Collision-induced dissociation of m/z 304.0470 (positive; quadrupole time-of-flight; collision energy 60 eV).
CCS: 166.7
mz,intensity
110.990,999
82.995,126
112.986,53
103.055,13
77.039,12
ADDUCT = [M+H-NH3]+
NEUTRAL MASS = 320.0653
FORMULA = C15H16N2O2S2
FRAGMENTS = 110.990 C5H3OS+, 82.995 C4H3S+
GROUPS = amide; thiophene
SMILES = CC1CCc2c(sc(NC(=O)c3cccs3)c2C(N)=O)C1
